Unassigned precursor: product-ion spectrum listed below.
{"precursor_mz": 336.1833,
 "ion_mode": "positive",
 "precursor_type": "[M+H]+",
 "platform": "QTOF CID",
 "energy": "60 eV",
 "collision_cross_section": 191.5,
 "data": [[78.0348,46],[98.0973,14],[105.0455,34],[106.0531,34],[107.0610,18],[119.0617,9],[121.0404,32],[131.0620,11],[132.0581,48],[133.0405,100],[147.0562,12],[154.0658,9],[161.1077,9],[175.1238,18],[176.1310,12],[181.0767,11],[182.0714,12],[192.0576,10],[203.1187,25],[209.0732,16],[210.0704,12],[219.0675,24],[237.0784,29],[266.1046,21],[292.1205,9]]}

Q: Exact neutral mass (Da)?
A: 335.1746
Q: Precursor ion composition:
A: C19H22N5O+
Q: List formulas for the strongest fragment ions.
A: 133.0405 C7H5N2O+; 132.0581 C7H6N3+; 78.0348 C5H4N+
Q: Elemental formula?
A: C19H21N5O
Q: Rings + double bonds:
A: 12
Q: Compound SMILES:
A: CC1CCN(c2ccc(C(=O)Nc3ccc4[nH]ncc4c3)cn2)CC1
